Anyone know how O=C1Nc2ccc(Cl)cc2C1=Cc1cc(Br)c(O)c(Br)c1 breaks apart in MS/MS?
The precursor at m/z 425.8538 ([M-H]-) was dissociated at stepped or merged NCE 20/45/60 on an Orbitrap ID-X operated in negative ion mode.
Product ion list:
mz,intensity,formula
425.852,924,C15H7Br2ClNO2-
346.933,87,C15H7BrClNO2-
345.926,93,C15H6BrClNO2-
78.918,999,Br-
